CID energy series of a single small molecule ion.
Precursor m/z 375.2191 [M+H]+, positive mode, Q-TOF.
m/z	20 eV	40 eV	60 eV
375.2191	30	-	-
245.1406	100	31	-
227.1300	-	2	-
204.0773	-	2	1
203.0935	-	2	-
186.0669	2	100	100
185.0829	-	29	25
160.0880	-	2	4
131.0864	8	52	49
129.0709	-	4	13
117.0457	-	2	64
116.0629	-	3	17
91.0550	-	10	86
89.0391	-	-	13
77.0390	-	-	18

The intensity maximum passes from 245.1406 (C13H17N4O+) at low energy to 186.0669 (C10H8N3O+) at high energy.
FRAGMENTS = 245.1406 C13H17N4O+, 186.0669 C10H8N3O+, 185.0829 C10H9N4+, 131.0864 C10H11+, 129.0709 C10H9+, 116.0629 C9H8+, 91.0550 C7H7+, 89.0391 C7H5+
FORMULA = C23H26N4O
SMILES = CCCN(C(=O)c1nc(C)n(-c2ccccc2)n1)C1CCc2ccccc2C1
NAME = 5-methyl-1-phenyl-N-propyl-N-(1,2,3,4-tetrahydronaphthalen-2-yl)-1H-1,2,4-triazole-3-carboxamide
